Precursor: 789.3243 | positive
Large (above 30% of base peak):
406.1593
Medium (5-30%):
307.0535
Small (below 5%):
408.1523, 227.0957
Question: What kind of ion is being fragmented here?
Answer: [2M+Na]+
Question: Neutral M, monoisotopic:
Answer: 383.1679
Question: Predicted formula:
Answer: C18H26FN3O3S
Question: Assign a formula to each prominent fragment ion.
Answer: 227.0957 C12H13FN2Na+
Question: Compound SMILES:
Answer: O=C(c1ccccc1F)N1CCC(NS(=O)(=O)N2CCCCCC2)CC1
Question: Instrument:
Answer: Bruker timsTOF Pro 2
Question: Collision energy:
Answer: stepped 20/40/60 eV
Question: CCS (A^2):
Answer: 266.9
